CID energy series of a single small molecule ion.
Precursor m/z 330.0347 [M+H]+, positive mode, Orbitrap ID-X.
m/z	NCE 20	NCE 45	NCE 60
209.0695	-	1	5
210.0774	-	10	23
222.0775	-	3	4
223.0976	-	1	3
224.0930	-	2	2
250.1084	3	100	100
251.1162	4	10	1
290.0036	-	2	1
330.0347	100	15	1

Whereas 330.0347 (C14H13BrN5+) is the most intense fragment under gentle conditions, 250.1084 (C14H12N5+) prevails under harsh ones.
fragments	251.1162 C14H13N5+, 250.1084 C14H12N5+, 210.0774 C11H8N5+
formula	C14H12BrN5
smiles	Brc1ccccc1Nc1ncnc2c1ncn2C1CC1
name	N-(2-bromophenyl)-9-cyclopropyl-9H-purin-6-amine
